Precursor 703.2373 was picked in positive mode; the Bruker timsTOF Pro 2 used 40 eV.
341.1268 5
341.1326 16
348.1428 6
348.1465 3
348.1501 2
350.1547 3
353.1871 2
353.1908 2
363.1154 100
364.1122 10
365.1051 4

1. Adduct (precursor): [2M+Na]+
2. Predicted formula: C19H20N2O2S
3. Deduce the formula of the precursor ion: C38H40N4NaO4S2+
4. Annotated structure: CC(=O)N1CCc2cc(NC(=O)CSc3ccc(C)cc3)ccc21
